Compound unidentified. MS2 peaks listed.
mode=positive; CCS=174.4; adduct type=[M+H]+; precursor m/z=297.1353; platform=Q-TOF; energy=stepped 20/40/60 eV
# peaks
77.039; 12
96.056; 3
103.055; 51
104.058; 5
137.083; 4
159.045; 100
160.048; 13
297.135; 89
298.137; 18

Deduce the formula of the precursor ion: C16H17N4O2+. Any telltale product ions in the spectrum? 77.039 = phenyl. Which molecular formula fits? C16H16N4O2. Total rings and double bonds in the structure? 11. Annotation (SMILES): n12c(C)nnc1CN(C(=O)c1cc3cccc(C)c3o1)CC2.
